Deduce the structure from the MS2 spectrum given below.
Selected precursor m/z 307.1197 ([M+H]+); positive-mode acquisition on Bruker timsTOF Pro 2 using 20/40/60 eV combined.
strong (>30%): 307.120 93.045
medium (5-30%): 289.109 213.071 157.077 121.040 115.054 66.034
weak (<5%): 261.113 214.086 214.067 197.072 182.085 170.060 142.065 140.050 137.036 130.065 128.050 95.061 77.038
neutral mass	306.1117
fragments	289.109 C17H13N4O+, 157.077 C10H9N2+, 121.040 C6H5N2O+, 93.045 C5H5N2+, 66.034 C4H4N+
formula	C17H14N4O2
rdbe	13
groups	amide, benzene ring, pyridine
smiles	Cc1cnc(C(=O)Nc2cccnc2Oc2ccccc2)cn1
